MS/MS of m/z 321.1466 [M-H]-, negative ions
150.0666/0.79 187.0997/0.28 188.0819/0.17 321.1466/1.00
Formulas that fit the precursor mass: C17H18N6O (-1.0 ppm), C13H23F5O3 (-8.9 ppm), C15H25F2O3P (+9.1 ppm); 38 CHNOPSFCl formulas within 10 ppm. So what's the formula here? C17H18N6O. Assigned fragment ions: 187.0997 C10H11N4-; 150.0666 C7H8N3O-. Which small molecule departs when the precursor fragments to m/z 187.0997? C7H6N2O. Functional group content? amide; benzene ring; pyrimidine. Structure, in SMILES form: Cc1nc(C(NC(=O)CCc2ccncn2)c2ccccc2)n[nH]1. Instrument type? Bruker timsTOF Pro 2. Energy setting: 20 eV. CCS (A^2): 189.5.
